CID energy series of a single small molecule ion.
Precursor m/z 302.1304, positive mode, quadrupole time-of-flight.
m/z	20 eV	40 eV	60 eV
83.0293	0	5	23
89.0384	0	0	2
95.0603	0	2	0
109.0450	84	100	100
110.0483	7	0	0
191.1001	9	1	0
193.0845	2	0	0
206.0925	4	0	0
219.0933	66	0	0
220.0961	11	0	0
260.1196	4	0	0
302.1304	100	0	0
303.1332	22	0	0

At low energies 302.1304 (C16H17FN3O2+) dominates the spectrum; 109.0450 (C7H6F+) does so at high energies.
How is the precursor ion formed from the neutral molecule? [M+H]+. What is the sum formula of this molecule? C16H16FN3O2. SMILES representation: C#CCN(Cc1ccc(F)cc1)C(=O)NCc1cc(C)on1. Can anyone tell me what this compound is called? 1-[(4-fluorophenyl)methyl]-3-[(5-methyl-1,2-oxazol-3-yl)methyl]-1-(prop-2-yn-1-yl)urea.
